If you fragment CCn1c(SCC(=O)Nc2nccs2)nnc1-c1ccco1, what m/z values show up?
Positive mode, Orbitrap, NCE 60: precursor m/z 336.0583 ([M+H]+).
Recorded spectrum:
<peaks>
- 94.029 (100)
- 95.013 (24)
- 121.039 (63)
- 122.060 (42)
- 149.034 (20)
- 180.023 (17) = C7H6N3OS+
- 194.038 (22) = C8H8N3OS+
- 236.049 (16) = C10H10N3O2S+
</peaks>
